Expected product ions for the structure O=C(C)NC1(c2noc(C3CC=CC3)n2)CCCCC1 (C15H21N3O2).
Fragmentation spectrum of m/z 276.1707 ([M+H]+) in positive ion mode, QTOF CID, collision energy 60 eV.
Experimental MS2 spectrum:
98.096 35
79.056 92
77.040 100
CCS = 162.9
